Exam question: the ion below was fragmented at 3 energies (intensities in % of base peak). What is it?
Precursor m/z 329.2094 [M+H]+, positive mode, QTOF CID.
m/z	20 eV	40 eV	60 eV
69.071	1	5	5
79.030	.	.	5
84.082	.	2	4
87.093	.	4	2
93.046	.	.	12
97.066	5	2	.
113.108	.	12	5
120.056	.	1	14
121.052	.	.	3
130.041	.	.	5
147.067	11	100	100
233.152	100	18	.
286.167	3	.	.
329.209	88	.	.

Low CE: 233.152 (C11H17N6+) most intense. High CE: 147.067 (C7H7N4+) most intense.
Which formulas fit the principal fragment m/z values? 233.152 C11H17N6+, 147.067 C7H7N4+, 120.056 C6H6N3+, 113.108 C6H13N2+, 93.046 C5H5N2+. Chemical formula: C17H24N6O. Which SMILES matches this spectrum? N#Cc1nccnc1NCCN1CCN(C(=O)C2CCCC2)CC1.
